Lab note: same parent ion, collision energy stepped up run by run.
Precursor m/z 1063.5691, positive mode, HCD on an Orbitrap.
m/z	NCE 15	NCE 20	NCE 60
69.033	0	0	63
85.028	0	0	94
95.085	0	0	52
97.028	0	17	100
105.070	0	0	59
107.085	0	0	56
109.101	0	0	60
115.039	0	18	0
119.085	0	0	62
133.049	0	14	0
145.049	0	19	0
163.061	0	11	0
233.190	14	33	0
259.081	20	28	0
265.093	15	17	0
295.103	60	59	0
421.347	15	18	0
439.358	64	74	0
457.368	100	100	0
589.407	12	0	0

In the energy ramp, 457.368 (C30H49O3+) starts as the base peak and 97.028 (C5H5O2+) ends as it.
Precursor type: [M+H]+
Deduce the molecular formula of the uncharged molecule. C52H86O22
What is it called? desglucoanagalloside B
Elucidated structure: C(O)C1OC(OC2C(OC3CCC4(C)C(CCC5(C)C4CCC46OCC7(CCC(C)(C)CC74)C(O)CC56C)C3(C)CO)OCC(OC3OC(CO)C(O)C(O)C3OC3OCC(O)C(O)C3O)C2O)C(O)C(O)C1O
